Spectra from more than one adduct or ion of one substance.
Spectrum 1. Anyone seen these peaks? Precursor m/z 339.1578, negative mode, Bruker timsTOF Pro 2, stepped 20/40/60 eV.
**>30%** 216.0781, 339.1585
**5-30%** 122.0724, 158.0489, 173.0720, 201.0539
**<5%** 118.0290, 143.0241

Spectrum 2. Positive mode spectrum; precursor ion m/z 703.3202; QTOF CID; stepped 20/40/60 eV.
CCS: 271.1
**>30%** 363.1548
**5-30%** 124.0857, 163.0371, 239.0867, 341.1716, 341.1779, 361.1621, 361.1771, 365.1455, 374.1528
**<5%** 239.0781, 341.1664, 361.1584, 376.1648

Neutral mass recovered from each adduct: 340.1651 from 339.1578 as [M-H]-, 340.1655 from 703.3202 as [2M+Na]+.
Question: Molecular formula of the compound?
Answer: C17H20N6O2
Question: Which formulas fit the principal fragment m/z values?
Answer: from the [2M+Na]+ precursor, 363.1548 C17H20N6NaO2+; 124.0857 C6H10N3+
Question: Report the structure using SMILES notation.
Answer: CCC(NC(=O)c1cc(-c2ccc(OC)cc2)n[nH]1)c1nc(C)n[nH]1
